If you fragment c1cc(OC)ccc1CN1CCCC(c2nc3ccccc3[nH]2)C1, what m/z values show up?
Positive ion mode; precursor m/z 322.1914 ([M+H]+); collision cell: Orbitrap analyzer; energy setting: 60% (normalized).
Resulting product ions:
m/z 91.054, 175 (C7H7+) / 95.049, 37 (C6H7O+) / 121.065, 1000 (C8H9O+) / 145.076, 51 (C9H9N2+) / 173.108, 37 (C11H13N2+) / 185.108, 26 (C12H13N2+)
